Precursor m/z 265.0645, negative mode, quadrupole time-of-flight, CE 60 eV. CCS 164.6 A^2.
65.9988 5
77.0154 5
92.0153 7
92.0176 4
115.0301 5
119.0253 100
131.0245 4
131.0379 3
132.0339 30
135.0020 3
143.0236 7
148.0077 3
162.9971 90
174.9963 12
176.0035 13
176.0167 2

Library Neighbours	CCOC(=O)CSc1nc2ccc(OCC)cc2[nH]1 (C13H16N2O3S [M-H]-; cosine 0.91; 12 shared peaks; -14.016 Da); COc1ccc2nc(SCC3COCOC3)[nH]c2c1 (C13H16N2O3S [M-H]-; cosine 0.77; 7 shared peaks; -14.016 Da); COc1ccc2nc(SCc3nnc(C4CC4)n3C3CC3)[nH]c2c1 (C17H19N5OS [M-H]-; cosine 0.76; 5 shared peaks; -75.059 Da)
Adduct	[M-H]-
Formula	C12H14N2O3S
Fragments	176.0035 C8H4N2OS-, 174.9963 C8H3N2OS-, 162.9971 C7H3N2OS-, 143.0236 C8H3N2O-, 132.0339 C7H4N2O-, 131.0245 C7H3N2O-, 115.0301 C7H3N2-
Smiles	c1c(OCC)ccc2[nH]c(SCC(=O)OC)nc12
